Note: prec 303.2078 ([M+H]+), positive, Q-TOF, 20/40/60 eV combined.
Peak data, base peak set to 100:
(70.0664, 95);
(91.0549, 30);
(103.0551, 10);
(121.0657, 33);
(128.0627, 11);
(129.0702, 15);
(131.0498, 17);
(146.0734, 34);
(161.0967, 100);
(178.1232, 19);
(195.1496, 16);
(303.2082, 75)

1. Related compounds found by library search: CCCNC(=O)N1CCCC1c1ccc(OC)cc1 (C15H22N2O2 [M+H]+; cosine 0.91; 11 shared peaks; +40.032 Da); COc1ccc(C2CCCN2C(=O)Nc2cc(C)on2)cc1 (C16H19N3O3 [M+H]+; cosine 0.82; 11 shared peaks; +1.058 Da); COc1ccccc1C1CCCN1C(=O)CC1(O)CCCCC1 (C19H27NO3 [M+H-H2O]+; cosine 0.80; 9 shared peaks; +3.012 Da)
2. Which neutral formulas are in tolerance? C18H26N2O2 (+3.6 ppm), C8H24F2N8O2 (+4.9 ppm), C11H23FN8O (+8.7 ppm); 13 CHNOPSFCl formulas within 10 ppm
3. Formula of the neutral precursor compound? C18H26N2O2
4. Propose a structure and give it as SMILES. COc1ccc(C2CCCN2C(=O)NC2CCCCC2)cc1
